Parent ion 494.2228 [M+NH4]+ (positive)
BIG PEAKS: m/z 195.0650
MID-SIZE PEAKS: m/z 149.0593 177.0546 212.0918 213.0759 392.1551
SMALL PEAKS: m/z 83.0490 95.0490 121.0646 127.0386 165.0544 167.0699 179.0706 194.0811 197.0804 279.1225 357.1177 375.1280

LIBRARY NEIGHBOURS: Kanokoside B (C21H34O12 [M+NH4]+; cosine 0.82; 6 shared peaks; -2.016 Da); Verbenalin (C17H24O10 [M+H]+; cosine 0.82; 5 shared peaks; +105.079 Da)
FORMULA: C21H32O12
FRAGMENTS: 213.0759 C10H13O5+, 195.0650 C10H11O4+, 177.0546 C10H9O3+
RDBE: 6
CLASS: Carbohydrates and carbohydrate conjugates
NAME: Kanokoside A
SMILES: CC(C)CC(=O)OC1OC=C(COC2OC(CO)C(O)C(O)C2O)C2C3OC3C(O)(CO)C12
INSTRUMENT: Orbitrap ID-X
COLLISION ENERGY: NCE 15%
